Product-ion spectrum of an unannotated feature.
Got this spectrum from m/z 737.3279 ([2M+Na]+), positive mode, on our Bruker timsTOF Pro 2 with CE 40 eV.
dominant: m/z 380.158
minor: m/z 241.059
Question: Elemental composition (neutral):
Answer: C19H23N3O4
Question: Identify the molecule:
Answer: 3-{1-[1-(4-methoxyphenyl)-1H-pyrazole-3-carbonyl]piperidin-2-yl}propanoic acid
Question: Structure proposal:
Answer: COc1ccc(-n2ccc(C(=O)N3CCCCC3CCC(=O)O)n2)cc1
